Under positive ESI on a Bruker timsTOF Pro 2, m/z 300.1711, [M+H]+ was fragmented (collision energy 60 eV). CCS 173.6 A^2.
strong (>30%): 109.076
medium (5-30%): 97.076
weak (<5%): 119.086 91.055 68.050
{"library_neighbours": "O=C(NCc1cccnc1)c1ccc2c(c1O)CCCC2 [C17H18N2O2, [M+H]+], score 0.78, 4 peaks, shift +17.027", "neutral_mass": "299.1634", "formula": "C17H21N3O2", "fragments": "109.076 C6H9N2+; 97.076 C5H9N2+", "smiles": "Cc1ccc2c(c1)CCC(C(=O)NCc1cc(C)nn1C)O2"}
